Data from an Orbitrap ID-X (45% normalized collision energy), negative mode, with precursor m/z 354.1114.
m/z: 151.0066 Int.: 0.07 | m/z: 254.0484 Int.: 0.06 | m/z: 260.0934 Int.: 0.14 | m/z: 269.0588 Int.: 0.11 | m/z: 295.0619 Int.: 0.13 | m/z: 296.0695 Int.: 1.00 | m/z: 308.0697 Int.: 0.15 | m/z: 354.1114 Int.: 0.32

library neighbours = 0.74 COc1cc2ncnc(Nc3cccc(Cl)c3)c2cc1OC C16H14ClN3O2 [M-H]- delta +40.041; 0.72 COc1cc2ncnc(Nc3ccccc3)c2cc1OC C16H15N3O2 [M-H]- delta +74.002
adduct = [M-H]-
formula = C18H18ClN5O
fragments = 308.0697 C16H11ClN5-; 296.0695 C15H11ClN5-; 260.0934 C15H10N5-
smiles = c1c(Cl)cccc1Nc1nccc(-c2ccnc(NCCCO)c2)n1
